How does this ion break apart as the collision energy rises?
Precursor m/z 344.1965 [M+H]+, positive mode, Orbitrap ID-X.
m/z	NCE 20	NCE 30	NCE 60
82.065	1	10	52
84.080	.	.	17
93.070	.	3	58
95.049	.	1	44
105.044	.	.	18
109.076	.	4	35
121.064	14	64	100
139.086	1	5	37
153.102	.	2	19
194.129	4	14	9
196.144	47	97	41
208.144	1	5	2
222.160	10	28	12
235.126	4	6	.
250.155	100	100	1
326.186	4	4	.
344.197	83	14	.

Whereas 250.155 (C13H20N3O2+) is the most intense fragment under gentle conditions, 121.064 (C8H9O+) prevails under harsh ones.
fragments	250.155 C13H20N3O2+; 222.160 C12H20N3O+; 196.144 C10H18N3O+; 194.129 C10H16N3O+; 153.102 C8H13N2O+; 139.086 C7H11N2O+; 121.064 C8H9O+; 109.076 C6H9N2+
formula	C19H25N3O3
smiles	CC(Oc1ccccc1)C(=O)N1CCC(c2nnc(C(C)C)o2)CC1
